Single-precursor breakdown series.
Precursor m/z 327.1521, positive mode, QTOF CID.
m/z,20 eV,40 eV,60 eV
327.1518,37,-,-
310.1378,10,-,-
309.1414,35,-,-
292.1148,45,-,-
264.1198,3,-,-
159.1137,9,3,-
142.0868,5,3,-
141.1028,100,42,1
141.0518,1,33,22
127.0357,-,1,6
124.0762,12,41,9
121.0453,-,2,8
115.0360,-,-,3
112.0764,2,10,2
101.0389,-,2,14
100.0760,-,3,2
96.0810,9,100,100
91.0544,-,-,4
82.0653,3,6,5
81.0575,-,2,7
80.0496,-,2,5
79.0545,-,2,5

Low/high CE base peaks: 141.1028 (C7H13N2O+) / 96.0810 (C6H10N+).
ADDUCT	[M+H]+
FRAGMENTS	309.1414 C16H19F2N2O2+, 292.1148 C16H16F2NO2+, 141.1028 C7H13N2O+, 141.0518 C8H7F2+, 124.0762 C7H10NO+, 112.0764 C6H10NO+, 101.0389 C8H5+, 96.0810 C6H10N+
FORMULA	C16H20F2N2O3
SMILES	NC(=O)CC1(O)CCCN(C(=O)CCc2cccc(F)c2F)C1
